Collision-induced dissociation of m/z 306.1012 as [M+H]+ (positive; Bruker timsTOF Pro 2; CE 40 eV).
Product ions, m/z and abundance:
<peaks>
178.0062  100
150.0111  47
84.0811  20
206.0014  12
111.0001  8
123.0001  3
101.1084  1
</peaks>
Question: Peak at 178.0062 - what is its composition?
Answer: C9H5ClNO+
Question: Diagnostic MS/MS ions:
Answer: 84.0811 = tetrahydropyridinium (piperidine type)
Question: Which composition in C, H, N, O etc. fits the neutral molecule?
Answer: C15H16ClN3O2
Question: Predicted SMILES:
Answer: NC1CCCN(C(=O)c2conc2-c2ccc(Cl)cc2)C1
Question: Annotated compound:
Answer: 1-[3-(4-chlorophenyl)-1,2-oxazole-4-carbonyl]piperidin-3-amine
